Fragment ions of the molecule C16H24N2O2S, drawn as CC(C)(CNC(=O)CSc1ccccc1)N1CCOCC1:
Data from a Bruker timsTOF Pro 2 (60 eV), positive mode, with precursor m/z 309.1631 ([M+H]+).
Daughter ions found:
strong (>30%): 72.0812 88.0762 123.0270
medium (5-30%): 70.0655 77.0390 79.0545
weak (<5%): 91.0543
